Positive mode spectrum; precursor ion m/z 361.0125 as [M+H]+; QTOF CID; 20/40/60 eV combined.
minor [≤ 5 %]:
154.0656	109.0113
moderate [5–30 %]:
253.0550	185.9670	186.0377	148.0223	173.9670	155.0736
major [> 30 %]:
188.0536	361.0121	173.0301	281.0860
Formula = C15H13BrN4S
Smiles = Brc1cncnc1N1CCCC1c1nc2ccccc2s1
Name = 2-[1-(5-bromopyrimidin-4-yl)pyrrolidin-2-yl]-1,3-benzothiazole
